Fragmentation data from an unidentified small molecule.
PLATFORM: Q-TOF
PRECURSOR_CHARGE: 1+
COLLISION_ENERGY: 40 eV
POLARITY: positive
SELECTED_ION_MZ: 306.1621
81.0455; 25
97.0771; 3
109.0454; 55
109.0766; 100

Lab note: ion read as [M+H]+, so M = 306.1621 - 1.0073 = 305.1548 Da.
Mass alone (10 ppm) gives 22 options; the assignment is C16H20FN3O2, error +2.8 ppm, RDBE 8.
Peak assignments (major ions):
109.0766 C6H9N2+, loss of C10H12FNO2
109.0454 C7H6F+, loss of C9H15N3O2; fluorobenzyl
97.0771 C5H9N2+, loss of C11H12FNO2
Our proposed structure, CCn1ccnc1CN(CCC(=O)O)Cc1ccc(F)cc1, matches the formula C16H20FN3O2.
